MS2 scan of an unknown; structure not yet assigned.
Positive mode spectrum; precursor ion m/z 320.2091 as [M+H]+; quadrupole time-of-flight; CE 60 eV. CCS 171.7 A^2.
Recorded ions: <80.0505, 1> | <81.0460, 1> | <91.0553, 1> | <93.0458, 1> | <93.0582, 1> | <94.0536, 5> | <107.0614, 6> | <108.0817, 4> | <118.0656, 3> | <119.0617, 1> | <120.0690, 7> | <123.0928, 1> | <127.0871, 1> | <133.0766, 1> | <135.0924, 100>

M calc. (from [M+H]+): 320.2091 - 1.0073 = 319.2018 Da
For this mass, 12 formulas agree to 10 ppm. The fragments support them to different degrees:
C13H26FN5O3 -0.5 ppm, 17%
C14H30N3O3P -2.1 ppm, 17%
C16H25N5O2 +3.1 ppm, 100%
C11H23F2N9 -8.2 ppm, 96%
C21H25N3 -9.5 ppm, 99%
Coverage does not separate C16H25N5O2 from C21H25N3; the formula is C16H25N5O2 (+3.1 ppm, RDBE 7).
Proposed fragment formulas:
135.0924 C8H11N2+, loss of C8H15N3O2
120.0690 C7H8N2+, loss of C9H18N3O2
108.0817 C7H10N+, loss of C9H16N4O2
107.0614 C6H7N2+, loss of C10H19N3O2
94.0536 C5H6N2+, loss of C11H20N3O2
The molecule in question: 4-acetyl-N-({5H,6H,7H,8H-imidazo[1,2-a]pyridin-2-yl}methyl)-1,4-diazepane-1-carboxamide (C16H25N5O2), SMILES C(NC(=O)N1CCCN(C(C)=O)CC1)c1cn2c(n1)CCCC2.
